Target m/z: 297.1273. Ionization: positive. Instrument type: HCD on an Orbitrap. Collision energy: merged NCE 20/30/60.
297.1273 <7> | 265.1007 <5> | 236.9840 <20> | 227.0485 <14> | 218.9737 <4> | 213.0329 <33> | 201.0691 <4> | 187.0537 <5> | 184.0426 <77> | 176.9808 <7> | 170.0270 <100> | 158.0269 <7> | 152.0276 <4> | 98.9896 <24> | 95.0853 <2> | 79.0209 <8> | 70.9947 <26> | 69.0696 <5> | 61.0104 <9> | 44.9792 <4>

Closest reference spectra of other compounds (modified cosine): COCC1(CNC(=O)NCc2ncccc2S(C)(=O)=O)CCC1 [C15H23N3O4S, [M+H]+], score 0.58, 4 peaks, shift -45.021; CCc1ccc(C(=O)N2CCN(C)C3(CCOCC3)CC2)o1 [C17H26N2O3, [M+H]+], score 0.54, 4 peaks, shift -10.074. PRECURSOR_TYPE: [M+H]+. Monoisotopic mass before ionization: 296.1195. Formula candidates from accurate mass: C14H20N2O3S (+1.9 ppm), C12H22F2N2S2 (+2.6 ppm), C9H15F3N6O2 (-2.8 ppm), C11H18F6O2 (-3.6 ppm), C12H22FO5P (+3.8 ppm); 18 CHNOPSFCl formulas within 5 ppm. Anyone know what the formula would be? C14H20N2O3S. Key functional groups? ester; amide; methoxy; thiazole. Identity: methyl 2-[2-(2-cyclopropylpropanamido)ethyl]-5-methyl-1,3-thiazole-4-carboxylate. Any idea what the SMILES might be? C(C)(C(=O)NCCc1nc(C(=O)OC)c(C)s1)C1CC1.
